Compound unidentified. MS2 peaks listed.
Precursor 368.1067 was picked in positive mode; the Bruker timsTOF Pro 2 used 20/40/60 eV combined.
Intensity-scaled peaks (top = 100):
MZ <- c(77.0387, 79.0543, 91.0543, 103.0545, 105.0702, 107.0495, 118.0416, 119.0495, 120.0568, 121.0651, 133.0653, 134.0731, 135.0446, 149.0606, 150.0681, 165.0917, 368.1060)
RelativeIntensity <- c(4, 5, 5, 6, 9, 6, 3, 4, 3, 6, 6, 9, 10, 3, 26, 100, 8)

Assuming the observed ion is [M+H]+, M is 368.1067 - 1.0073 = 367.0994 Da.
Accurate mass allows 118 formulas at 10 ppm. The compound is C18H19ClFNO4 (+2.1 ppm, 9 rings plus double bonds).
My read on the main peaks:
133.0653 C9H9O+, loss of C9H11ClFNO3
121.0651 C8H9O+, loss of C10H11ClFNO3; methoxybenzyl
119.0495 C8H7O+, loss of C10H13ClFNO3
107.0495 C7H7O+, loss of C11H13ClFNO3; hydroxybenzyl
105.0702 C8H9+, loss of C10H11ClFNO4
103.0545 C8H7+, loss of C10H13ClFNO4
91.0543 C7H7+, loss of C11H13ClFNO4; benzyl/tropylium
79.0543 C6H7+, loss of C12H13ClFNO4
77.0387 C6H5+, loss of C12H15ClFNO4; phenyl
The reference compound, COc1ccc(CCNC(=O)COc2ccc(F)c(Cl)c2)cc1OC, has the formula C18H19ClFNO4.
